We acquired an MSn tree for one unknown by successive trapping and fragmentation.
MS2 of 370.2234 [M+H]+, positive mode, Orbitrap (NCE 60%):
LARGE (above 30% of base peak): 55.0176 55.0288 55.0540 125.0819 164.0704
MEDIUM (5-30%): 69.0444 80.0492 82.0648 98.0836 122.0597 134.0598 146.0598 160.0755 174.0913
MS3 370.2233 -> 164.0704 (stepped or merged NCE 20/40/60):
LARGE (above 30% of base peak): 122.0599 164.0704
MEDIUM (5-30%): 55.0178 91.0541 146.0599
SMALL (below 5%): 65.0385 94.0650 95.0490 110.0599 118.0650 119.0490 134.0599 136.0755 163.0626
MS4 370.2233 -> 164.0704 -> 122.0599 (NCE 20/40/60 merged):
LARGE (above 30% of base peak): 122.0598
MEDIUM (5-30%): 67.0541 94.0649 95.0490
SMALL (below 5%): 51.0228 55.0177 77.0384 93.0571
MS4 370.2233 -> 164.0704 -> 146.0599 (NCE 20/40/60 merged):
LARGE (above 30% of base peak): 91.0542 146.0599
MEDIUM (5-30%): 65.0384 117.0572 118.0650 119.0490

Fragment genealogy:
C20H28N5O2+ -(C11H18N4)-> C9H10NO2+ -(C2H2O)-> C7H8NO+
C20H28N5O2+ -(C11H18N4)-> C9H10NO2+ -(H2O)-> C9H8NO+
Top-ranked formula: C20H27N5O2. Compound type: Quinolones and derivatives. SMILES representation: O=C1CCc2cc(OCCCCc3nnnn3C3CCCCC3)ccc2N1. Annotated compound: cilostazol.
